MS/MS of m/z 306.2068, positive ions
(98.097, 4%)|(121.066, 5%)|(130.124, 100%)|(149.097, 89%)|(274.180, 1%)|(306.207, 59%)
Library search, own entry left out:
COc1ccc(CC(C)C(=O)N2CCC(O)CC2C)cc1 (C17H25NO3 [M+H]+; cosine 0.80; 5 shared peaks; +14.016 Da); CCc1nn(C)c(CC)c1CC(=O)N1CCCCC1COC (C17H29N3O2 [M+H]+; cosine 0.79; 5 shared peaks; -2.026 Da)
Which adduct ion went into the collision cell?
[M+H]+
What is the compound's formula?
C18H27NO3
Interpreted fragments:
149.097 C10H13O+, 130.124 C7H16NO+, 121.066 C8H9O+, 98.097 C6H12N+
Q: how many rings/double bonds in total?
6
SMILES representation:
CCC(C(=O)N1CCCC(COC)C1)c1ccc(OC)cc1
MS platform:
Bruker timsTOF Pro 2
CE:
20 eV
CCS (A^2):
173.9
